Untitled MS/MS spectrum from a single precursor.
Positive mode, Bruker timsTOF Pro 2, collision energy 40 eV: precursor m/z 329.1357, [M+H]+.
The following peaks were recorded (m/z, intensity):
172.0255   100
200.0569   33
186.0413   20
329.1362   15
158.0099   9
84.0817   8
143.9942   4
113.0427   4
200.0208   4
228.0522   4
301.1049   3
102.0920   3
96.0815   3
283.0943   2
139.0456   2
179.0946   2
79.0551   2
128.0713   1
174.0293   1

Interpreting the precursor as [M+H]+ gives M = 329.1357 - 1.0073, i.e. 328.1284 Da.
Mass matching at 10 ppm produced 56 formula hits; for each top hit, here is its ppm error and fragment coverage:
C11H21FN2O8 +0.7 ppm, 92%
C15H24N2O2S2 +1.5 ppm, 95%
C11H20F3N4O2P +2.5 ppm, 93%
Tied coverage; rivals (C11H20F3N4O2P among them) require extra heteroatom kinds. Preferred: C15H24N2O2S2, +1.5 ppm, RDBE 5.
Explained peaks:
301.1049 C13H21N2O2S2+, loss of ethylene (C2H4)
228.0522 C10H14NOS2+, loss of C5H11NO
200.0569 C9H14NS2+, loss of C6H11NO2
200.0208 C8H10NOS2+, loss of C7H15NO
186.0413 C8H12NS2+, loss of C7H13NO2
172.0255 C7H10NS2+, loss of C8H15NO2
158.0099 C6H8NS2+, loss of C9H17NO2
143.9942 C5H6NS2+, loss of C10H19NO2
84.0817 C5H10N+, loss of C10H15NO2S2; tetrahydropyridinium (piperidine type)
Cleavage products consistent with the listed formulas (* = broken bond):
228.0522 *C(=O)C(CC)c1sc(SCC)nc1C
200.0569 *C(CC)c1sc(SCC)nc1C
158.0099 *c1sc(SCC)nc1C
84.0817 *C1CCCN(*)C1
So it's CCSc1nc(C)c(C(CC)C(=O)N2CCCC(O)C2)s1, which fits C15H24N2O2S2.
